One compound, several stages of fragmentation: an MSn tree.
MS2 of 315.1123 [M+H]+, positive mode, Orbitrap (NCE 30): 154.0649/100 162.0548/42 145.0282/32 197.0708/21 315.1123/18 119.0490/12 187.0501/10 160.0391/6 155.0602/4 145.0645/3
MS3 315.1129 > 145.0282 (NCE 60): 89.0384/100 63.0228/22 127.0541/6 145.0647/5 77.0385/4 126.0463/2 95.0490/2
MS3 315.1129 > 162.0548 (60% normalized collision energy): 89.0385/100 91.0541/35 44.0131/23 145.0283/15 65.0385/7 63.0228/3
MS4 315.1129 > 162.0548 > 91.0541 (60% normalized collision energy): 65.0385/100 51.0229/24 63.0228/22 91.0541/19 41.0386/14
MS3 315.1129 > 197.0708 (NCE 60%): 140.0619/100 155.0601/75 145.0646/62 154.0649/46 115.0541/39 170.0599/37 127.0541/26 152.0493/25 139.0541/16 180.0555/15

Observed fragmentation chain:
C20H15N2O2+ -(C11H10N2)-> C9H5O2+
C20H15N2O2+ -(C11H7N)-> C9H8NO2+ -(C2HNO2)-> C7H7+
C20H15N2O2+ -(C8H6O)-> C12H9N2O+
{"formula": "C20H14N2O2", "smiles": "O=C(NN=Cc1cccc2ccccc12)c1cc2ccccc2o1", "name": "N'-(1-naphthylmethylene)-1-benzofuran-2-carbohydrazide"}
